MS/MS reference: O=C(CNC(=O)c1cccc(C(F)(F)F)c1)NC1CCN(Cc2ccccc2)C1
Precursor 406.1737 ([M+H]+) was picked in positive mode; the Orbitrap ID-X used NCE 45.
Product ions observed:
picco 68.0491: 0.04 C4H6N+
picco 85.0756: 0.03 C4H9N2+
picco 91.0538: 1.00 C7H7+
picco 160.1120: 0.04 C11H14N+
picco 173.0209: 0.07 C8H4F3O+
picco 177.1386: 0.05 C11H17N2+
picco 187.1229: 0.02 C12H15N2+
picco 406.1753: 0.03 C21H23F3N3O2+
